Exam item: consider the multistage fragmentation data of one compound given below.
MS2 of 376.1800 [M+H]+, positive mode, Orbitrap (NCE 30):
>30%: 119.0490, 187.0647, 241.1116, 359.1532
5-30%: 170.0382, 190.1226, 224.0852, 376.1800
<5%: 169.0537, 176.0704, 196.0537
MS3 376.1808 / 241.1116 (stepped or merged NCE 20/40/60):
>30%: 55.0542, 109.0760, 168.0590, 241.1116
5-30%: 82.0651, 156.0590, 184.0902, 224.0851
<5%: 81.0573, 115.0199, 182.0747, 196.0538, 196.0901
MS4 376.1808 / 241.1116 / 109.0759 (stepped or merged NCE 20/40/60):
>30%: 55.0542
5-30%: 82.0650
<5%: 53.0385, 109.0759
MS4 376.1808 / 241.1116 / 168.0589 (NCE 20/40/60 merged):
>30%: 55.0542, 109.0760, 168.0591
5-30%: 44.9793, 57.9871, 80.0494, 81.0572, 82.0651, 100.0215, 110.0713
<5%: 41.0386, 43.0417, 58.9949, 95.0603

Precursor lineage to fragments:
C18H26N5O2S+, minus C8H9NO gives C10H17N4OS+
Formula	C18H25N5O2S
Smiles	c1ccc(C(=O)NC(c2nnc(SCC(N)=O)n2CC)C(C)C)cc1C
